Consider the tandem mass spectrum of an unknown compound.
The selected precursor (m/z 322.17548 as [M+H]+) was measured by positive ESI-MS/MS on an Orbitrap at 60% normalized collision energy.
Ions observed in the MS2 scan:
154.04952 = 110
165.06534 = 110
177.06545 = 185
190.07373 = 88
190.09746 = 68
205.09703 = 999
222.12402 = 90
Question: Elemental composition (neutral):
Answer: C16H23N3O4
Question: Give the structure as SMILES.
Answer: COC(=O)c1ccc(N2CCC(NC(=O)OC(C)(C)C)C2)nc1
Question: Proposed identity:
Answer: methyl 6-(3-{[(tert-butoxy)carbonyl]amino}pyrrolidin-1-yl)pyridine-3-carboxylate
